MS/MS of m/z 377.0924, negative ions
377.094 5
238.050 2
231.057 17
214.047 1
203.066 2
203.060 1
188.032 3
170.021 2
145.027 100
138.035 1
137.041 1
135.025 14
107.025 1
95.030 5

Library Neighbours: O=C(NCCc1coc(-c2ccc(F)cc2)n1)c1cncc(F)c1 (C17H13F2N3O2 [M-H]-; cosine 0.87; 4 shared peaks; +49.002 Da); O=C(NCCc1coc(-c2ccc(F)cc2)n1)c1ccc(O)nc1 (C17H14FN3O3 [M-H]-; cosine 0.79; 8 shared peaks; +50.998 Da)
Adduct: [M-H]-
Neutral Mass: 378.0991
Candidate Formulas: C19H14F4N2O2 (+1.4 ppm), C14H15ClF4N6 (+3.7 ppm), C16H21ClF2N2O2S (+4.3 ppm), C13H17ClF2N6O3 (-5.8 ppm), C11H16F2N8O3S (-9.9 ppm); 155 CHNOPSFCl formulas within 10 ppm
Formula: C19H14F4N2O2
Precursor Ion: C19H13F4N2O2-
Smiles: O=C(NCCc1coc(-c2ccc(F)cc2)n1)c1ccc(C(F)(F)F)cc1
Instrument: Bruker timsTOF Pro 2
Collision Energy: 40 eV
Ccs: 191.0
